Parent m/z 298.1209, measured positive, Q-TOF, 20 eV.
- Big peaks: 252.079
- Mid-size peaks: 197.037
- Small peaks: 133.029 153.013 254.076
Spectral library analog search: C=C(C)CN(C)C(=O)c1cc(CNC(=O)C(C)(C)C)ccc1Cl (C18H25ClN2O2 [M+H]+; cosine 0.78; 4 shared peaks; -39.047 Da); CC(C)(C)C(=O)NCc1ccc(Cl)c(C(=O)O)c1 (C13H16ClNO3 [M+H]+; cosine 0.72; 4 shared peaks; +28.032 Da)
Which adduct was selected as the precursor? [M+H]+
Uncharged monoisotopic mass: 297.1132
So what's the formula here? C15H20ClNO3
Molecular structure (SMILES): CCOC(=O)c1cc(CNC(=O)C(C)(C)C)ccc1Cl
